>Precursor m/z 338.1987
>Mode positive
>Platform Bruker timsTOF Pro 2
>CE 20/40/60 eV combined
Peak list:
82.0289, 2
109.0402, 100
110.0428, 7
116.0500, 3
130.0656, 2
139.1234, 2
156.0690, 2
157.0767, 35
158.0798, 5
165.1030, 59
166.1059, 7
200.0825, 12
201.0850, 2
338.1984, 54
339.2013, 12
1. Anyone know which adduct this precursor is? [M+H]+
2. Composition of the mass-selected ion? C19H24N5O+
3. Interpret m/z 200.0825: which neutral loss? C8H14N2
4. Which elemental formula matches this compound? C19H23N5O
5. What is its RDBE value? 11
6. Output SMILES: Cc1c(C(=O)NCc2ccccc2-c2ncc[nH]2)cnn1CC(C)C
